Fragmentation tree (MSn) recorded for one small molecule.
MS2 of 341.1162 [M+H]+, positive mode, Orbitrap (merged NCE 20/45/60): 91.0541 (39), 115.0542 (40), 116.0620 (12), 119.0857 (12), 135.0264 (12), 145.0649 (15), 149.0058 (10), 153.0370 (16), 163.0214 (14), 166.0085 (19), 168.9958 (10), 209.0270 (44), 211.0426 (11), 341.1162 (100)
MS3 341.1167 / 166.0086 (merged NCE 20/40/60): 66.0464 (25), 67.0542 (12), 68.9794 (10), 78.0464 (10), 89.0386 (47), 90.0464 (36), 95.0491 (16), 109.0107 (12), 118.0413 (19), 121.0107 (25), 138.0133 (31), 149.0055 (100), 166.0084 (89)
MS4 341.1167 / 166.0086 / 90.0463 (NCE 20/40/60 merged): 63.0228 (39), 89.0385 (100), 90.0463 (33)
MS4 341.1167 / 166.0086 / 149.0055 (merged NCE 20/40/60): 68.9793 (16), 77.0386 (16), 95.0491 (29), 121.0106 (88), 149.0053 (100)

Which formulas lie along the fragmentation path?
C15H21N2O5S+, minus C7H15N2O3 gives C8H6O2S+, minus HO gives C8H5OS+
1. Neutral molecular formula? C15H20N2O5S
2. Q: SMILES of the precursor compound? CC(C)c1ccc(C(=O)O)cc1S(=O)(=O)N1CCNC(=O)CC1
